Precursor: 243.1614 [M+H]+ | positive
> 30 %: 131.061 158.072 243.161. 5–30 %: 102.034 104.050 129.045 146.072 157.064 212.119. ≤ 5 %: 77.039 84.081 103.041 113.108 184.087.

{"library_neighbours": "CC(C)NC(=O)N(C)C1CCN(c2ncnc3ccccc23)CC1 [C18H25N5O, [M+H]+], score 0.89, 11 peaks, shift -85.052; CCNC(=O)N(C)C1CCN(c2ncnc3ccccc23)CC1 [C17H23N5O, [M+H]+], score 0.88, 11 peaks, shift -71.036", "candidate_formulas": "C11H19FN4O (-0.7 ppm), C13H23ClN2 (-3.5 ppm), C14H18N4 (+4.0 ppm), C13H22O4 (+9.6 ppm); 6 CHNOPSFCl formulas within 10 ppm", "formula": "C14H18N4", "precursor_ion": "C14H19N4+", "fragments": "212.119 C13H14N3+; 158.072 C9H8N3+; 157.064 C9H7N3+; 131.061 C8H7N2+; 129.045 C8H5N2+", "groups": "secondary amine, benzene ring, piperidine, pyrimidine", "smiles": "CNC1CCN(c2ncnc3ccccc23)CC1", "instrument": "Bruker timsTOF Pro 2", "collision_energy": "stepped 20/40/60 eV", "ccs": "155.2"}
